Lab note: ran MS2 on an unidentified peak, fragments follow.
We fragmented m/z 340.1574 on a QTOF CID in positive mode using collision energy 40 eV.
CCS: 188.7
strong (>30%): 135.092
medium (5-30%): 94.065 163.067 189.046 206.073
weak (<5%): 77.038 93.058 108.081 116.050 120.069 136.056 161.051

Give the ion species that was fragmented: [M+H]+. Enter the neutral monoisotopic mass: 339.1495. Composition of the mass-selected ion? C18H19FN5O+. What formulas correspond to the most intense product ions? 206.073 C10H9FN3O+, 189.046 C10H6FN2O+, 163.067 C9H8FN2+, 135.092 C8H11N2+, 94.065 C6H8N+. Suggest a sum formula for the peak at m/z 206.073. C10H9FN3O+. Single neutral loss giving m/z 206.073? C8H10N2. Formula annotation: C18H18FN5O. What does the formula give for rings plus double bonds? 12. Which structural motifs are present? amide, benzene ring, pyrazole, aryl fluoride. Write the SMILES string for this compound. Cn1ncc2c1CCCC2NC(=O)c1ccc(-n2cccn2)c(F)c1. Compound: 3-fluoro-N-(1-methyl-4,5,6,7-tetrahydro-1H-indazol-4-yl)-4-(1H-pyrazol-1-yl)benzamide.
